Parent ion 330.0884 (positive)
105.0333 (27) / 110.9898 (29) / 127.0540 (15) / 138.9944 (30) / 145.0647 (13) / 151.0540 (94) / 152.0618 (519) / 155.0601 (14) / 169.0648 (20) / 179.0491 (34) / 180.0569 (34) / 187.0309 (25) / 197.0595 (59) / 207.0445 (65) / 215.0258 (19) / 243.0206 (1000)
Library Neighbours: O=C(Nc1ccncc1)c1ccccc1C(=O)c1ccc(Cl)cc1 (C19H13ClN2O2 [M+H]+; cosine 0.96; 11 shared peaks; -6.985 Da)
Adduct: [M+H]+
Neutral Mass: 329.0819
Candidate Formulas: C12H16F4NO3P (+2.2 ppm), C9H12FN9O2S (-2.3 ppm), C18H16ClNO3 (-2.3 ppm), C9H18ClFN5O3P (-2.6 ppm), C10H13FN7O3P (+3.0 ppm); 38 CHNOPSFCl formulas within 5 ppm
Formula: C18H16ClNO3
Precursor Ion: C18H17ClNO3+
Fragments: 243.0206 C14H8ClO2+, 207.0445 C14H7O2+, 179.0491 C13H7O+, 152.0618 C12H8+, 151.0540 C12H7+, 138.9944 C7H4ClO+
Neutral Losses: C4H9NO (morpholine) to 243.0206
Groups: amide; ketone; benzene ring; morpholine; aryl chloride
Smiles: O=C(c1ccc(Cl)cc1)c1ccccc1C(=O)N1CCOCC1
Instrument: Orbitrap ID-X
Collision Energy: 60% (normalized)
